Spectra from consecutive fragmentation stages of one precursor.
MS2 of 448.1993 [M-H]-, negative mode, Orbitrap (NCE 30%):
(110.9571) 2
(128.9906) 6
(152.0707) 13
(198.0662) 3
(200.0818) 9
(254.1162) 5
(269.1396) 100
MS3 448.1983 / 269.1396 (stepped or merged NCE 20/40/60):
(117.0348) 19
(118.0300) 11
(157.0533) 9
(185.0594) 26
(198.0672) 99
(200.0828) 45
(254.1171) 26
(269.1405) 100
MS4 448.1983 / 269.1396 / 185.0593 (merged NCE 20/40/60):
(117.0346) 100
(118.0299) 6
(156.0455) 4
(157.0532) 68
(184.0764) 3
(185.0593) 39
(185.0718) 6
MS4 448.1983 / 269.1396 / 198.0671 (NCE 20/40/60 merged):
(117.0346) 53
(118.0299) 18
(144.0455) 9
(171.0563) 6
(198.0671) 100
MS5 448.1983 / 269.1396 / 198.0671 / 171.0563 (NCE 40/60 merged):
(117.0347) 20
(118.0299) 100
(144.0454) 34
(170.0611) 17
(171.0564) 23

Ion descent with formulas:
C24H26N5O4-, minus C9H9NO3 gives C15H17N4O-, minus C5H10N gives C10H7N3O-
C24H26N5O4-, minus C9H9NO3 gives C15H17N4O-, minus C4H9N gives C11H8N3O-, minus CHN gives C10H7N2O-
{"formula": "C24H27N5O4", "smiles": "COc1ccc(-c2ccc(N3CCN(C(=O)Nc4cc(OC)cc(OC)c4)CC3)nn2)cc1"}
